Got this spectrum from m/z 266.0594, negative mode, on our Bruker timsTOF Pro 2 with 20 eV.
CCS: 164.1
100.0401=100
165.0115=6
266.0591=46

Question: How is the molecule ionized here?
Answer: [M-H]-
Question: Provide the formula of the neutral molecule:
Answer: C13H14ClNO3
Question: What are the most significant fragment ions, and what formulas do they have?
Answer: 165.0115 C9H6ClO-; 100.0401 C4H6NO2-
Question: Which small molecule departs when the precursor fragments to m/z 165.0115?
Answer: C4H7NO2
Question: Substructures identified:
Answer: carboxylic acid; amide; benzene ring; aryl chloride
Question: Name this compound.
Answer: 1-[3-(2-chlorophenyl)propanamido]cyclopropane-1-carboxylic acid
Question: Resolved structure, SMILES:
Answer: O=C(CCc1ccccc1Cl)NC1(C(=O)O)CC1
